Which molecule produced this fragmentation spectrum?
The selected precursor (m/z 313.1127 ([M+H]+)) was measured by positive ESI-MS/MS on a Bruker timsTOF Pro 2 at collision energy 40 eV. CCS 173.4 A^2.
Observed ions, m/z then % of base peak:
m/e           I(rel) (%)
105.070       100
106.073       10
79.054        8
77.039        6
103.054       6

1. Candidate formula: C16H16N4OS
2. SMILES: Cc1cccc(CS(=O)Cc2nnnn2-c2ccccc2)c1
